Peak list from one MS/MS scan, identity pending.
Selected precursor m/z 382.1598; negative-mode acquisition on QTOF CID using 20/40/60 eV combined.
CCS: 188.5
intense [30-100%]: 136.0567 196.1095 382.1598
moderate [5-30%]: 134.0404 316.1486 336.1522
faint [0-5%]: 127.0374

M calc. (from [M+HCOO]-): 382.1598 - 44.9982 = 337.1616 Da
Elemental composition C17H21F2N3O2 (+4.2 ppm, RDBE 8), picked from 37 formulas within 10 ppm.
Which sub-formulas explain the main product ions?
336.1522 C17H20F2N3O2-, loss of formic acid from the adduct (CH2O2)
196.1095 C9H14N3O2-, loss of C9H8F2O2
136.0567 C8H7FN-, loss of C10H15FN2O4
134.0404 C8H5FN-, loss of C10H17FN2O4
It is 3-[(1-cyclopropyl-5-oxopyrrolidin-3-yl)methyl]-1-[2-(2,4-difluorophenyl)ethyl]urea, C17H21F2N3O2; SMILES string O=C(NCCc1ccc(F)cc1F)NCC1CC(=O)N(C2CC2)C1.
